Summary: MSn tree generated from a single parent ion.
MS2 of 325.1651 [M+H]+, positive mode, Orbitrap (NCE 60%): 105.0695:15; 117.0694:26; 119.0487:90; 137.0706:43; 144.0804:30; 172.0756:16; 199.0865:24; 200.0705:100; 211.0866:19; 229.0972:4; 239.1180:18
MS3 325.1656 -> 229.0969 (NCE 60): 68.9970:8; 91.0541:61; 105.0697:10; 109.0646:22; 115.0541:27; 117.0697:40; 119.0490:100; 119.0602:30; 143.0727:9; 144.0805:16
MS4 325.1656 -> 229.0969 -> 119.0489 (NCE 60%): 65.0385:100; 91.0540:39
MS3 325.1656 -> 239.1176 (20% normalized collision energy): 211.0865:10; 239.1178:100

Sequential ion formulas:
C18H21N4O2+ -(C5H8N2)-> C13H13N2O2+
C18H21N4O2+ -(C3H6N2O)-> C15H15N2O+
Formula	C18H20N4O2
Smiles	Cc1ccc(-c2cc(CC(=O)NCCCn3ccnc3)no2)cc1
